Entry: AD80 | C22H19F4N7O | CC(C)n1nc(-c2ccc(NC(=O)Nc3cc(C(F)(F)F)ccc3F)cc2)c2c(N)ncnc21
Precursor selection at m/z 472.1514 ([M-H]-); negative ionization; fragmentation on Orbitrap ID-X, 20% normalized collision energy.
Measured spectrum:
[178.0279:15]
[267.1353:22]
[293.1145:100]
